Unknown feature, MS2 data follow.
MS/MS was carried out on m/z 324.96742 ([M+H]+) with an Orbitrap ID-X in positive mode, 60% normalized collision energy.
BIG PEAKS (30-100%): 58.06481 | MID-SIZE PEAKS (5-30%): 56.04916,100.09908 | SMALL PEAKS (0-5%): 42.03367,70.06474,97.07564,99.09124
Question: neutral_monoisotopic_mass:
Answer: 323.9602
Question: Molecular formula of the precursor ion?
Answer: C9H14BrN2O2S2+
Question: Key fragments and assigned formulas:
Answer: 100.09908 C5H12N2+, 58.06481 C3H8N+, 56.04916 C3H6N+
Question: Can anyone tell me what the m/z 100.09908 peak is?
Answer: C5H12N2+
Question: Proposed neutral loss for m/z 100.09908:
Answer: C4H2BrO2S2
Question: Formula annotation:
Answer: C9H13BrN2O2S2
Question: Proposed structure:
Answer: CN1CCN(S(=O)(=O)c2ccc(Br)s2)CC1
